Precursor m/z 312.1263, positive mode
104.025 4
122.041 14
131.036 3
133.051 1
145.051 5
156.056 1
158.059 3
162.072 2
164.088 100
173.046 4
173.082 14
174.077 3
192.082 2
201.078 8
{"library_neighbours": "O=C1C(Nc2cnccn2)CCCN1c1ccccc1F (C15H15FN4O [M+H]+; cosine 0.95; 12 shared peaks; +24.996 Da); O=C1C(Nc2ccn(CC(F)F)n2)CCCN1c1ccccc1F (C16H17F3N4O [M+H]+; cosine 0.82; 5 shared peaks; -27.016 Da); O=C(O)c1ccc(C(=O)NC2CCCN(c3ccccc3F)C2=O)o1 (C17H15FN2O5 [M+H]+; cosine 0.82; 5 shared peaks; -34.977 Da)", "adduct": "[M+H]+", "neutral_mass": "311.1182", "formula": "C16H14FN5O", "fragments": "201.078 C10H9N4O+; 174.077 C8H8N5+; 173.082 C9H9N4+; 173.046 C8H5N4O+; 164.088 C10H11FN+; 145.051 C7H5N4+; 122.041 C7H5FN+; 104.025 C5H2N3+", "groups": "lactam, nitrile, benzene ring, aryl fluoride", "smiles": "N#Cc1cnc(NC2CCCN(c3ccccc3F)C2=O)cn1", "instrument": "Bruker timsTOF Pro 2", "collision_energy": "40 eV", "ccs": "175.3"}
